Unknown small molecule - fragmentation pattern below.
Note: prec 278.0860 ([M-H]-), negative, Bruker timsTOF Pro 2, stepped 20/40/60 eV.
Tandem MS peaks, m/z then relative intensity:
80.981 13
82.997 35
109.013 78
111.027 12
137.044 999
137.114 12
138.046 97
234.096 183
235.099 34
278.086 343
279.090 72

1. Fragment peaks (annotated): 234.096 C13H16NOS-, 137.044 C8H9S-, 109.013 C6H5S-
2. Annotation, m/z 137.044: C8H9S-
3. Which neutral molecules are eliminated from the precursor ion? CO2 (carbon dioxide) to 234.096
4. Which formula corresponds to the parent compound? C14H17NO3S
5. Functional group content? carboxylic acid; amide; pyrrolidine; thiophene
6. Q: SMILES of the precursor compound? C(=O)(O)C1CCN(C(=O)c2cc3c(s2)CCCC3)C1
7. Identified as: 1-(4,5,6,7-tetrahydro-1-benzothiophene-2-carbonyl)pyrrolidine-3-carboxylic acid
